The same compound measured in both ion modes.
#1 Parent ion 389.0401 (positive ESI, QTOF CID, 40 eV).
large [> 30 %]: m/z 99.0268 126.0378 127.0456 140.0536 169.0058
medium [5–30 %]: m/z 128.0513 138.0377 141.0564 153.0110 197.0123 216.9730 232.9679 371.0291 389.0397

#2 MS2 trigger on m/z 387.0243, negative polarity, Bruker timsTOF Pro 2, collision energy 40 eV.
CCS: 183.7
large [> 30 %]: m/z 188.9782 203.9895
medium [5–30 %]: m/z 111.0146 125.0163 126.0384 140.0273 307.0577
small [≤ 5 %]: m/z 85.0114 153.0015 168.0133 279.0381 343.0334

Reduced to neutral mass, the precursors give 388.0328 from 389.0401 as [M+H]+, 388.0316 from 387.0243 as [M-H]-.
Question: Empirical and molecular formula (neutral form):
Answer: C15H17ClN2O4S2
Question: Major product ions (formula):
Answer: from the [M+H]+ precursor, 371.0291 C15H16ClN2O3S2+, 169.0058 C8H6ClO2+, 140.0536 C7H10NS+, 127.0456 C6H9NS+, 126.0378 C6H8NS+
Question: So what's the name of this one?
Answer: 2-chloro-5-{[2-(2,4-dimethyl-1,3-thiazol-5-yl)ethyl]sulfamoyl}-3-methylbenzoic acid
Question: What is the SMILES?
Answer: Cc1nc(C)c(CCNS(=O)(=O)c2cc(C)c(Cl)c(C(=O)O)c2)s1
